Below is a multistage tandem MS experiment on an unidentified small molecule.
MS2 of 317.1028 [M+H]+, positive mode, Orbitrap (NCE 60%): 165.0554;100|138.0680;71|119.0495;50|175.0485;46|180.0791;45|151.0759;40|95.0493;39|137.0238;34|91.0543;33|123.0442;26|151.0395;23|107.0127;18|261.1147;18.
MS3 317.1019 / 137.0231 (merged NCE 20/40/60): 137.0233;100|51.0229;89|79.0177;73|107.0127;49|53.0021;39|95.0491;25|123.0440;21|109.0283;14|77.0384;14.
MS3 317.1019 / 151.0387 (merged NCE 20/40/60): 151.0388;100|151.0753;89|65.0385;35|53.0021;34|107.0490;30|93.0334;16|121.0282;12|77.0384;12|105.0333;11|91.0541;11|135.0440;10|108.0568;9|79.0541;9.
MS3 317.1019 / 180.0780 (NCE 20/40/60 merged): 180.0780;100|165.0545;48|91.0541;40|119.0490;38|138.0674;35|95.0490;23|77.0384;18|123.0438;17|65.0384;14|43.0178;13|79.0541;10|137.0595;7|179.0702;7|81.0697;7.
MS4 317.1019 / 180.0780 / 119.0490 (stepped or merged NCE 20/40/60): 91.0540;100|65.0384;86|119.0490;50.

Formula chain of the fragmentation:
C17H17O6+, minus C10H12O3 gives C7H5O3+
C17H17O6+, minus C9H10O3 gives C8H7O3+
C17H17O6+, minus C7H5O3 gives C10H12O3+, minus C2H5O2 gives C8H7O+
- Formula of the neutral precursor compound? C17H16O6
- Identify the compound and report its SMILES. COc1ccc(C(=O)COc2ccc3c(c2)OCO3)cc1OC
